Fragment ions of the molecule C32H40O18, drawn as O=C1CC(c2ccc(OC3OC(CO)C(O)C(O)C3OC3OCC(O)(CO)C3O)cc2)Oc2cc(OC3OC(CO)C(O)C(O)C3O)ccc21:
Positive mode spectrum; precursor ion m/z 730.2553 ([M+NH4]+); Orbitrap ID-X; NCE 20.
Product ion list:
strong (>30%): 257.0809 [C15H13O4+]
medium (5-30%): 419.1342 [C21H23O9+]
